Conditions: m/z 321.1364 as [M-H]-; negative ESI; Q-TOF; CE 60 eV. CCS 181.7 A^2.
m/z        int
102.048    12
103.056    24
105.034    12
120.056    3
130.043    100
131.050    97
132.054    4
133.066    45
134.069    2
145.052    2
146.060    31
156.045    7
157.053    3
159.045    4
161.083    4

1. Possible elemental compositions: C18H18N4O2 (+2.2 ppm), C14H23FO7 (+2.8 ppm), C15H28ClO3P (-8.6 ppm); 39 CHNOPSFCl formulas within 10 ppm
2. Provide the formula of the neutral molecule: C18H18N4O2
3. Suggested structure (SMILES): Cc1nn(C)c2ncc(NC(=O)C3CCc4cccc(O)c43)cc12
